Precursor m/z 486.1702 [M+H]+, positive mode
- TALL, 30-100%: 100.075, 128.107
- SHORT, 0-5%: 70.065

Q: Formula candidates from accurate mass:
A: C24H25ClFN5O3 (-0.1 ppm), C18H30Cl2F5N3O2 (-1.2 ppm), C17H31ClF3NO9 (-2.1 ppm); 156 CHNOPSFCl formulas within 5 ppm
Q: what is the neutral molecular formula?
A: C24H25ClFN5O3
Q: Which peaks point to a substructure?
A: 100.075 = methylene-morpholinium
Q: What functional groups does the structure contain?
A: amide; tertiary amine; aniline nitrogen; benzene ring; morpholine; pyrimidine; aryl fluoride
Q: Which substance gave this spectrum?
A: Canertinib
Q: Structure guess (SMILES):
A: C=CC(=O)Nc1cc2c(Nc3ccc(F)c(Cl)c3)ncnc2cc1OCCCN1CCOCC1
Q: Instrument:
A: Orbitrap ID-X
Q: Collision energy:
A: 60% (normalized)
